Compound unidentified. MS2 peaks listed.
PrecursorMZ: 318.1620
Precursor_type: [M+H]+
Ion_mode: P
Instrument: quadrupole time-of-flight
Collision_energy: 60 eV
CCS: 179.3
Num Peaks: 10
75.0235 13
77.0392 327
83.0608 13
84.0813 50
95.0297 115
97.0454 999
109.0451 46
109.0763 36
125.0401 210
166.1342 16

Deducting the [M+H]+ adduct from the precursor gives 318.1620 - 1.0073 = 317.1547 Da.
Against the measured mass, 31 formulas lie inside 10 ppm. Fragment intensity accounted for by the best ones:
C14H21F2N3O3 -1.2 ppm, 100%
C17H20FN3O2 +2.4 ppm, 100%
C12H21ClFN7 +5.1 ppm, 100%
Tie-break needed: C17H20FN3O2 = C14H21F2N3O3 on fragment coverage. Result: C17H20FN3O2 (+2.4 ppm, RDBE 9).
Candidate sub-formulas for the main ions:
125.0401 C7H6FO+, loss of C10H15N3O
109.0763 C6H9N2+, loss of C11H12FNO2
109.0451 C7H6F+, loss of C10H15N3O2; fluorobenzyl
97.0454 C6H6F+, loss of C11H15N3O2
95.0297 C6H4F+, loss of C11H17N3O2
84.0813 C5H10N+, loss of C12H11FN2O2; tetrahydropyridinium (piperidine type)
Fragment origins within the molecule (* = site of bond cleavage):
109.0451 *C(*)c1ccc(F)cc1
97.0454 *c1ccc(F)cc1
95.0297 *c1ccc(F)cc1
84.0813 *C1CCN(*)CC1
Note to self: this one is Cn1nccc1C1CCN(C(C(=O)O)c2ccc(F)cc2)CC1, C17H20FN3O2.
